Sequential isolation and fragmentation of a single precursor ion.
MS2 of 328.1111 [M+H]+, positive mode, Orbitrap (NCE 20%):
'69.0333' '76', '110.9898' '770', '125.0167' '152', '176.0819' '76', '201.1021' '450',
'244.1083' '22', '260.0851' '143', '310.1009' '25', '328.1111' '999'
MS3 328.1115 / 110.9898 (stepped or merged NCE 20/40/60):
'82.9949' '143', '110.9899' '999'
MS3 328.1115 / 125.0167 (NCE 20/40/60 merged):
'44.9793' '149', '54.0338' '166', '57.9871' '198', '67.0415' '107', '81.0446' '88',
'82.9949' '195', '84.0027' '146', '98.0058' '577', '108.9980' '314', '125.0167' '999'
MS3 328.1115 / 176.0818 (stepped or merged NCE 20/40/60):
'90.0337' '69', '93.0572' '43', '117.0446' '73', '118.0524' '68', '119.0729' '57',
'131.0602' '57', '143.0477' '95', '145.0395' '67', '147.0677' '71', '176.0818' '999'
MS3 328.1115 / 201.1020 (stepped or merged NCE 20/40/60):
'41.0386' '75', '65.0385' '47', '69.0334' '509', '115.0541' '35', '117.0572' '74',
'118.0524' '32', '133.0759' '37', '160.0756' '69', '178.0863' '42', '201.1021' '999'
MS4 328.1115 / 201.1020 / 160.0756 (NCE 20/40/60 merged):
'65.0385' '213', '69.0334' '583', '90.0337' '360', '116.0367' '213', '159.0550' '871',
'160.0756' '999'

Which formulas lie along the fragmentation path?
C17H18N3O2S+, minus C12H15N3O gives C5H3OS+
C17H18N3O2S+, minus C12H13NO2 gives C5H5N2S+
C17H18N3O2S+, minus C8H8OS gives C9H10N3O+
C17H18N3O2S+, minus C5H5NOS gives C12H13N2O+, minus C2H3N gives C10H10NO+
FORMULA: C17H17N3O2S
SMILES: c1c(NC(=O)C2CC2)cccc1C(C)=NNC(=O)c1cccs1
